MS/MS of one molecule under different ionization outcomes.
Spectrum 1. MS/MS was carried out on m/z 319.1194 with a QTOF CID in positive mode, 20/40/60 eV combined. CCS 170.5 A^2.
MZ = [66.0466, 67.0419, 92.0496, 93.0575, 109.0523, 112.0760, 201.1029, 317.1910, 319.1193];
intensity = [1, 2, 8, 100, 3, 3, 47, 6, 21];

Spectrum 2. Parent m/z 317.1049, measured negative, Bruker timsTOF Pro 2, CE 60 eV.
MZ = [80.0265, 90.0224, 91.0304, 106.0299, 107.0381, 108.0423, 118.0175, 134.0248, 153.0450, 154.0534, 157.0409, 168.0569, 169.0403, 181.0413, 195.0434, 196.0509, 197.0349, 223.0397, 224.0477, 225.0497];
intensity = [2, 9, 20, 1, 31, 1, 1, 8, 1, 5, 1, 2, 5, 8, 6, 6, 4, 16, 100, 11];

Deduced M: 318.1121 from 319.1194 as [M+H]+, 318.1122 from 317.1049 as [M-H]-.
{"formula": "C18H14N4O2", "fragments": "from the [M+H]+ precursor, 201.1029 C12H13N2O+; 93.0575 C6H7N+; 92.0496 C6H6N+", "smiles": "N#Cc1c[nH]c(C(=O)Nc2cccc(OCc3ccncc3)c2)c1"}
